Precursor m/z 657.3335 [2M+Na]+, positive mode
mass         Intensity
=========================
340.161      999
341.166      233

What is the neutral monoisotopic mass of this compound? 317.1715. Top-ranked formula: C15H22F3N3O. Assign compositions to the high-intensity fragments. 340.161 C15H22F3N3NaO+. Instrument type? Bruker timsTOF Pro 2. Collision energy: 40 eV. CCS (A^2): 238.7.
